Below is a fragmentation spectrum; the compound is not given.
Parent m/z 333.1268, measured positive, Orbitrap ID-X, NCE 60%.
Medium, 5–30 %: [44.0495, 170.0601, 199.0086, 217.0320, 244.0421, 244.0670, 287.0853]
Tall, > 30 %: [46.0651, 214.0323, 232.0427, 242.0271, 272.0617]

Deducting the [M+H]+ adduct from the precursor gives 333.1268 - 1.0073 = 332.1195 Da.
5 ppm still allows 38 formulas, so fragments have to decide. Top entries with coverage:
C17H20N2O3S +0.2 ppm, 100%
C9H24N4O5S2 +2.1 ppm, 95%
C10H17FN8O2S +4.8 ppm, 100%
Tied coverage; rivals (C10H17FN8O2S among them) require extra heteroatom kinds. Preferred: C17H20N2O3S, +0.2 ppm, RDBE 9.
Interpreting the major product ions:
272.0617 C14H12N2O2S+, loss of C3H9O
244.0670 C13H12N2OS+, loss of C4H9O2
242.0271 C13H8NO2S+, loss of C4H13NO
232.0427 C12H10NO2S+, loss of C5H11NO
214.0323 C12H8NOS+, loss of C5H13NO2
46.0651 C2H8N+, loss of C15H13NO3S
44.0495 C2H6N+, loss of C15H15NO3S
Substructures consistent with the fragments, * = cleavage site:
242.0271 *C=Nc1scc(-c2ccc(OC)cc2)c1C(*)=O
214.0323 *C=Nc1scc(-c2ccc(OC)cc2)c1*
Output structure CCOC(=O)c1c(-c2ccc(OC)cc2)csc1N=CN(C)C, formula C17H20N2O3S.
